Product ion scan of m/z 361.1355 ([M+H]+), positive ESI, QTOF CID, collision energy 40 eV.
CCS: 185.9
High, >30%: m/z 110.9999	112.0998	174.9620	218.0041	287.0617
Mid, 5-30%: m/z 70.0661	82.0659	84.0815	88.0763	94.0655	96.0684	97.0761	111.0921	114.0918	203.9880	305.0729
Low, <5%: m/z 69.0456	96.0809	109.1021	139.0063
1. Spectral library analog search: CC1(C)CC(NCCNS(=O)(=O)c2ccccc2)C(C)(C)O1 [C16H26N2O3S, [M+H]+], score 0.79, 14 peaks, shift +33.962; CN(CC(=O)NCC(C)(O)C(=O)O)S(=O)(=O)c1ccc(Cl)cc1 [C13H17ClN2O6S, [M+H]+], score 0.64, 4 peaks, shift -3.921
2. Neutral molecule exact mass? 360.1274
3. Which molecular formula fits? C16H25ClN2O3S
4. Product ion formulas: 287.0617 C12H16ClN2O2S+; 218.0041 C8H9ClNO2S+; 174.9620 C6H4ClO2S+; 112.0998 C6H12N2+; 110.9999 C6H4Cl+
5. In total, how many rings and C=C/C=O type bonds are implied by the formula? 5
6. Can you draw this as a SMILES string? CC1(C)CC(NCCNS(=O)(=O)c2cccc(Cl)c2)C(C)(C)O1
